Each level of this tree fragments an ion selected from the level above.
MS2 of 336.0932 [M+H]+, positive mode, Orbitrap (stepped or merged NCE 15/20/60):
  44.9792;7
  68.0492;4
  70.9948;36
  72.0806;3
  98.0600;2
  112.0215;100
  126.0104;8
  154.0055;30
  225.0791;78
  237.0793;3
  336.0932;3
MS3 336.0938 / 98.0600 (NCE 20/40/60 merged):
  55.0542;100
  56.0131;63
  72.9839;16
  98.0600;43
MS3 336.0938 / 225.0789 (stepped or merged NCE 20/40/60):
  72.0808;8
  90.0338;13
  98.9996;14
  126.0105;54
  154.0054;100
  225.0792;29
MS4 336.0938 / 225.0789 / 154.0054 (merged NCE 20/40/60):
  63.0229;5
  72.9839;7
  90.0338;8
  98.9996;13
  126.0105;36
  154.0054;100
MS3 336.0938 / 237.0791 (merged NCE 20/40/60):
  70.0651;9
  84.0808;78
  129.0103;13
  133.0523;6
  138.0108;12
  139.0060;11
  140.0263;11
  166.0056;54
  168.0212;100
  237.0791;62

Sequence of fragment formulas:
C16H19ClN3OS+, minus C11H11ClN2S gives C5H8NO+
C16H19ClN3OS+, minus C5H5NS gives C11H14ClN2O+, minus C4H9N gives C7H5ClNO+
C16H19ClN3OS+, minus C4H5NS gives C12H14ClN2O+
Question: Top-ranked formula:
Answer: C16H18ClN3OS
Question: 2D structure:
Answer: C1CCCN1C(=O)c1cc(Cl)ccc1NCc1cnc(C)s1
